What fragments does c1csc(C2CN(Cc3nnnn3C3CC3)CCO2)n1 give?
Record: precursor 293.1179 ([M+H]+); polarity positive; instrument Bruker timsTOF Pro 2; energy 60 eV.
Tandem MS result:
**high** 98.0604 [C5H8NO+] / 112.0220 [C5H6NS+]
**mid** 84.0446 [C4H6NO+] / 86.0060 [C3H4NS+] / 98.0062 [C4H4NS+] / 100.0219 [C4H6NS+] / 110.0063 [C5H4NS+] / 124.0223 [C6H6NS+]
**low** 68.0499 [C4H6N+] / 70.0288 [C3H4NO+] / 70.0656 [C4H8N+] / 80.0497 [C5H6N+] / 85.0522 [C2H5N4+] / 99.0138 [C4H5NS+] / 119.0611 / 126.0373 [C6H8NS+] / 153.0494 [C7H9N2S+] / 155.0641 [C7H11N2S+] / 183.0600 [C8H11N2OS+]
Ion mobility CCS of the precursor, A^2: 161.7
